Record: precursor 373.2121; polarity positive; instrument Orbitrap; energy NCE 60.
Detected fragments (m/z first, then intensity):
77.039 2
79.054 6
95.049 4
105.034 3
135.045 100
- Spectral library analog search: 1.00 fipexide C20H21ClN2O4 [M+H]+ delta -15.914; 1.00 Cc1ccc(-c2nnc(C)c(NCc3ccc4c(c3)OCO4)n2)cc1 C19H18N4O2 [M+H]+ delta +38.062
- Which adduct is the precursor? [M+H]+
- Elemental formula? C21H28N2O4
- Precursor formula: C21H29N2O4+
- Fragmentation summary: 135.045 C8H7O2+, 105.034 C7H5O+, 95.049 C6H7O+, 79.054 C6H7+
- What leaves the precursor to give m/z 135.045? C13H22N2O2
- Motif-indicating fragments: 135.045 = methylenedioxybenzyl or methoxybenzoyl, 77.039 = phenyl
- Substructure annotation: amide; lactam; benzene ring
- SMILES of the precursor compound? CN1CCC(C(=O)N(Cc2ccc3c(c2)OCO3)C2CCCCC2)CC1=O
